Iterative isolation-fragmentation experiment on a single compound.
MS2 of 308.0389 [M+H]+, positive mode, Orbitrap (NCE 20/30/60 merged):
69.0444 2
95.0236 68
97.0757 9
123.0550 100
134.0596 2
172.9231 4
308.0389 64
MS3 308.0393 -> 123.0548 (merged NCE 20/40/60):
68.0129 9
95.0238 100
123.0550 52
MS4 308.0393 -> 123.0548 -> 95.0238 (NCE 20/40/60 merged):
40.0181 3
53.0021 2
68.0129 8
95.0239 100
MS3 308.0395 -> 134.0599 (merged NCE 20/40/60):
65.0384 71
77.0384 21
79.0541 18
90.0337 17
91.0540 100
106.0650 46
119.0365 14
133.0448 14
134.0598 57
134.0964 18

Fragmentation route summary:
C13H15BrN3O+ -(C7H8BrN)-> C6H7N2O+ -(C2H4)-> C4H3N2O+
C13H15BrN3O+ -(C5H7BrN2)-> C8H8NO+
{"formula": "C13H14BrN3O", "smiles": "CCn1cc(C(=O)Nc2ccc(Br)c(C)c2)cn1"}
